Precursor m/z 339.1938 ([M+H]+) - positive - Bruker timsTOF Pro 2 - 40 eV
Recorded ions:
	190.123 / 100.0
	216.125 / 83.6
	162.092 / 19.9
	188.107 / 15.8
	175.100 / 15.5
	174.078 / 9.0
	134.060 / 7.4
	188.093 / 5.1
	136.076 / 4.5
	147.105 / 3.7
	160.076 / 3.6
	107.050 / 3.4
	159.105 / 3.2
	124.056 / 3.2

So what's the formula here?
C18H22N6O
Give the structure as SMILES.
COc1cccc(N2CCCC(Nc3ncnc4c3cnn4C)C2)c1
Substance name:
1-(3-methoxyphenyl)-N-{1-methyl-1H-pyrazolo[3,4-d]pyrimidin-4-yl}piperidin-3-amine
